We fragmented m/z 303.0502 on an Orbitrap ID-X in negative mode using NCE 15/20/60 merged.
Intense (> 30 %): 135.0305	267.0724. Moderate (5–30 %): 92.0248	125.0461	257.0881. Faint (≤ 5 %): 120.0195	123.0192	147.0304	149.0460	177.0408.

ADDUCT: [M+Cl]-
FORMULA: C10H12N4O5
SMILES: OCC1OC(n2ncc3c(O)ncnc32)C(O)C1O
NAME: (2R,3S,4R,5R)-2-(hydroxymethyl)-5-(4-hydroxypyrazolo[3,4-d]pyrimidin-1-yl)oxolane-3,4-diol
